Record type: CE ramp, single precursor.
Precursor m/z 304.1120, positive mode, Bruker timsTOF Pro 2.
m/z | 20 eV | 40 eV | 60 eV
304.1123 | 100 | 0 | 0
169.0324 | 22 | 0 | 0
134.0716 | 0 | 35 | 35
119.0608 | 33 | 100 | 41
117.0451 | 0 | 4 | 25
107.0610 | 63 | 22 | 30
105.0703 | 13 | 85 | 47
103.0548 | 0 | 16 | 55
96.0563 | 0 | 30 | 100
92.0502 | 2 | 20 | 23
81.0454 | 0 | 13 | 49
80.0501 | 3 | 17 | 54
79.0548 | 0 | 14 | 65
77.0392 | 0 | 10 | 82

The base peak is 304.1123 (C15H18N3O2S+) when the collision energy is low and 96.0563 (C4H6N3+) when it is high.
Question: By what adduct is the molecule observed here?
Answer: [M+H]+
Question: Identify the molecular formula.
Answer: C15H17N3O2S
Question: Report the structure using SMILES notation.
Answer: C#CCn1cc(CNS(=O)(=O)c2ccccc2CC)cn1
Question: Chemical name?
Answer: 2-ethyl-N-{[1-(prop-2-yn-1-yl)-1H-pyrazol-4-yl]methyl}benzene-1-sulfonamide
